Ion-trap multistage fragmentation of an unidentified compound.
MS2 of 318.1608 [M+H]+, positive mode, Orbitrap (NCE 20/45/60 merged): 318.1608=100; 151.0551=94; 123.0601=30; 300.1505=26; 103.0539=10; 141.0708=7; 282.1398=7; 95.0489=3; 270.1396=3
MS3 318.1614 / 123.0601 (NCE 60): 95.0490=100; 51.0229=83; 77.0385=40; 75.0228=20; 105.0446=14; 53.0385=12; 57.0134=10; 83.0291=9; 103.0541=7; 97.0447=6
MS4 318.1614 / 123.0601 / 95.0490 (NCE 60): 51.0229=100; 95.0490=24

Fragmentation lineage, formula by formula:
C17H21FN3O2+, minus C9H13N3O2 gives C8H8F+
Give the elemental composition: C17H20FN3O2. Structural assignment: Cc1cc(C(=O)Nc2cc(C3CCOCC3)[nH]n2)cc(C)c1F.
